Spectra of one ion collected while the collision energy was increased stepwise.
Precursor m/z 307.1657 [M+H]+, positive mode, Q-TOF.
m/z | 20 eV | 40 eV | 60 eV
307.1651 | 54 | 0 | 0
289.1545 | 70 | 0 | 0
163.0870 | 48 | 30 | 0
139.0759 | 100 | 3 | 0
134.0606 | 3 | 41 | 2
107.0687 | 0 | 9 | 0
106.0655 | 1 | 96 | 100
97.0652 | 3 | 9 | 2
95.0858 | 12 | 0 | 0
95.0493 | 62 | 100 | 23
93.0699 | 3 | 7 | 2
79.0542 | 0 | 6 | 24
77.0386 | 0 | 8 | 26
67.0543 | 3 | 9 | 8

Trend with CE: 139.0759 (C8H11O2+) dominant early, 106.0655 (C7H8N+) dominant late.
1. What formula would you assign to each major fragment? 289.1545 C16H21N2O3+; 163.0870 C9H11N2O+; 139.0759 C8H11O2+; 134.0606 C8H8NO+; 106.0655 C7H8N+; 95.0858 C7H11+; 95.0493 C6H7O+; 79.0542 C6H7+
2. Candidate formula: C16H22N2O4
3. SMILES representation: CCc1ccnc(C(=O)NCC(C(=O)O)C2CCOCC2)c1
